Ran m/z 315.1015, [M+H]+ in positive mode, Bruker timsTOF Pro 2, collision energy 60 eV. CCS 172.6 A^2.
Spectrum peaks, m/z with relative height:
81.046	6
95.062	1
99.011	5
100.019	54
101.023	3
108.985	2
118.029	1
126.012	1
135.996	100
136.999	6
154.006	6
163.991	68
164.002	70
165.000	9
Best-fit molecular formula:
C16H15ClN4O
Give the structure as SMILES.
N#Cc1ccc(Cl)c(C(=O)N2CCCC(c3ccn[nH]3)C2)c1
